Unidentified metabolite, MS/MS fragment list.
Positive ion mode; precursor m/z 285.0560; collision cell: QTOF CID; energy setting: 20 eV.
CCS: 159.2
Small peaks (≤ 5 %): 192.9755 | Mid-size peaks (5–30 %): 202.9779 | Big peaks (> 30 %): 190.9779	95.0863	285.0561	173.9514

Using [M+H-H2O]+, the arithmetic 285.0560 + 17.0033 gives 302.0593 Da for M.
Only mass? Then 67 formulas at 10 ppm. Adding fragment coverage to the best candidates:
C7H13F2N4O5P +0.4 ppm, 63%
C10H19ClO6S +0.7 ppm, 48%
C9H19O7PS +1.3 ppm, 48%
C13H16Cl2N2O2 +1.3 ppm, 63%
C12H16ClN2O3P +1.9 ppm, 63%
Rather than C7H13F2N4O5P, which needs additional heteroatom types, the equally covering C13H16Cl2N2O2 is selected (+1.3 ppm, RDBE 6).
The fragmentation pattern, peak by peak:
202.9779 C7H5Cl2N2O+, loss of C6H10
190.9779 C6H5Cl2N2O+, loss of C7H10
173.9514 C6H2Cl2NO+, loss of C7H13N
95.0863 C7H11+, loss of C6H4Cl2N2O
Observed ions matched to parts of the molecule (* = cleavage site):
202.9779 *CNC(=O)c1c(Cl)cncc1Cl
190.9779 *NC(=O)c1c(Cl)cncc1Cl
173.9514 *C(=O)c1c(Cl)cncc1Cl
95.0863 *CC1(*)CCCCC1
Note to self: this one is O=C(NCC1(O)CCCCC1)c1c(Cl)cncc1Cl, C13H16Cl2N2O2.
